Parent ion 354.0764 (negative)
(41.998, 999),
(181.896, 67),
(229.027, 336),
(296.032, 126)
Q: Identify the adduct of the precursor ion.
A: [M-H]-
Q: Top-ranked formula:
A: C17H14ClN5O2
Q: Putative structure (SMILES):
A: O=c1c2cnc3nc(-c4ccc(Cl)cc4)nn3c2ccn1CCCO
Q: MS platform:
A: Orbitrap ID-X
Q: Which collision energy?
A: NCE 60%
